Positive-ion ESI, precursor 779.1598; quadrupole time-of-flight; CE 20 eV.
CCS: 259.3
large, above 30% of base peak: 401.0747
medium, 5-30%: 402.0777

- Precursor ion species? [2M+Na]+
- What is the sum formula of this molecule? C18H16F2N2O3S
- What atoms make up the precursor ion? C36H32F4N4NaO6S2+
